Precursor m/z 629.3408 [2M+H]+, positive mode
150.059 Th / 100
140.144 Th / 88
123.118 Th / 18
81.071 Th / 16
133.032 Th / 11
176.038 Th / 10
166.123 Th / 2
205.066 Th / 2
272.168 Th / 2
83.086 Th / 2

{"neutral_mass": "314.1664", "formula": "C15H26N2O3S", "smiles": "O=C(NCC1CCCS1(=O)=O)NC1CC1C1CCCCC1", "instrument": "Bruker timsTOF Pro 2", "collision_energy": "60 eV", "ccs": "246.4"}
